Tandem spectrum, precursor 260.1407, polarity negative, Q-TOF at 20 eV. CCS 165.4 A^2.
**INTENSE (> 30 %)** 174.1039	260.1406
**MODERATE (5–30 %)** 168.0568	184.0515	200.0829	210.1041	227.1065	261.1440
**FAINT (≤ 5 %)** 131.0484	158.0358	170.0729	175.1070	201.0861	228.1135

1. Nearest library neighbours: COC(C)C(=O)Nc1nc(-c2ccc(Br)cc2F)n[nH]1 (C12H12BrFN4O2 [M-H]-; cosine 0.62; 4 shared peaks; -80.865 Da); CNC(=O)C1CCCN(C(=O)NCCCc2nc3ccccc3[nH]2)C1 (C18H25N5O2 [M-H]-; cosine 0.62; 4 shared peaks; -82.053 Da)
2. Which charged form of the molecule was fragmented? [M-H]-
3. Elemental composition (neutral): C14H19N3O2
4. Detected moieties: amide, methoxy, aniline nitrogen, nitrile, benzene ring
5. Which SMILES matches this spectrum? CCCNc1ccc(C#N)cc1NC(=O)C(C)OC
